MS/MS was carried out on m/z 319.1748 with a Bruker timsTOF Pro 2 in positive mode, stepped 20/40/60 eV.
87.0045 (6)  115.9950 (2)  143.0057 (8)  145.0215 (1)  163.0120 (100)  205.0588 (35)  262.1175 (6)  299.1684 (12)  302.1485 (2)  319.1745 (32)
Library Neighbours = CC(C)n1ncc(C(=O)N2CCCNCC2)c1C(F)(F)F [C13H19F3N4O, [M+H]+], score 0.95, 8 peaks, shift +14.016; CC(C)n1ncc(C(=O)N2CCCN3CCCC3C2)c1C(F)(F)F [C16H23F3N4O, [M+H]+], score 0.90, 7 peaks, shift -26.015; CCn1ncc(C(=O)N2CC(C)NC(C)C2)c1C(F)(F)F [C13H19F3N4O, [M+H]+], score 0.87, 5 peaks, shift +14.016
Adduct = [M+H]+
Candidate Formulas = C16H25ClF2N2 (+0.3 ppm), C14H21F3N4O (+2.4 ppm), C13H26ClF3N2O (-3.3 ppm), C16H30O2S2 (-3.8 ppm), C7H18F4N10 (+7.3 ppm); 26 CHNOPSFCl formulas within 10 ppm
Formula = C14H21F3N4O
Precursor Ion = C14H22F3N4O+
Neutral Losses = FH (hydrogen fluoride) to 299.1684
Smiles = CC1CN(C(=O)c2cnn(C(C)C)c2C(F)(F)F)CC(C)N1
